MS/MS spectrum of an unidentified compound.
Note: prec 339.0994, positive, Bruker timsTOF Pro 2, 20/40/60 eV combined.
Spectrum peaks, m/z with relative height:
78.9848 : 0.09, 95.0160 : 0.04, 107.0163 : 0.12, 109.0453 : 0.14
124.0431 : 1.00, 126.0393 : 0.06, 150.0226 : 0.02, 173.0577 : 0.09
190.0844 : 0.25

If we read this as [M+H]+, the neutral should be 339.0994 - 1.0073 = 338.0921 Da.
Of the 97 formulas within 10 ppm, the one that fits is C13H17F3N2O3S (+2.7 ppm, RDBE 5).
Main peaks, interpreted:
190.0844 C9H11F3N+, loss of C4H7NO3S
173.0577 C9H8F3+, loss of C4H10N2O3S
124.0431 C3H10NO2S+, loss of C10H8F3NO
107.0163 C3H7O2S+, loss of C10H11F3N2O
78.9848 CH3O2S+, loss of C12H15F3N2O
Output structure CS(=O)(=O)CCNC(=O)NC(Cc1ccccc1)C(F)(F)F, formula C13H17F3N2O3S.
